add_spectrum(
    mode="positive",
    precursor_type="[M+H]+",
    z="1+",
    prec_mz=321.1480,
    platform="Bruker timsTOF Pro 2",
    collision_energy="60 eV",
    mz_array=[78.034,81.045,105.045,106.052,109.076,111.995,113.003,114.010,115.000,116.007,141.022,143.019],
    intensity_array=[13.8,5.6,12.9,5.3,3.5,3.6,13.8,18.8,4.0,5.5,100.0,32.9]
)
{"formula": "C16H21ClN4O", "rdbe": "8", "groups": "aniline nitrogen; pyridine; pyrazole; aryl chloride", "smiles": "CCn1nccc1C1OCCCC1CNc1ccncc1Cl"}
